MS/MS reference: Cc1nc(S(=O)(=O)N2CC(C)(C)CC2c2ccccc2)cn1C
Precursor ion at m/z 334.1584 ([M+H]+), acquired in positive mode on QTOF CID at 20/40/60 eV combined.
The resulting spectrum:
{91.055, 12} [C7H7+]
{115.055, 13} [C9H7+]
{117.071, 52} [C9H9+]
{159.023, 19}
{159.118, 21} [C12H15+]
{176.050, 16}
{188.049, 5}
{334.159, 100} [C17H24N3O2S+]
